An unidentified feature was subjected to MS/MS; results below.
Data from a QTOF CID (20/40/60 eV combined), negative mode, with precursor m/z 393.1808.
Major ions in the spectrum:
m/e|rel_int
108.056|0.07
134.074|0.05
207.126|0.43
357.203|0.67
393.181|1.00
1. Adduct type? [M+Cl]-
2. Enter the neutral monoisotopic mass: 358.2117
3. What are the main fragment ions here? 357.203 C18H25N6O2-, 207.126 C10H15N4O-, 108.056 C5H6N3-
4. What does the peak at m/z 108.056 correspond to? C5H6N3-
5. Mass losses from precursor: ClH (hydrogen chloride) to 357.203
6. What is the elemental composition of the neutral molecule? C18H26N6O2
7. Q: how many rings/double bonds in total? 9
8. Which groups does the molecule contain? amide; pyrazole; pyrimidine
9. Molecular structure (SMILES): C1OCCC(NC(=O)Cc2c(C)nn(C)c2C)C1Nc1ccnc(C)n1
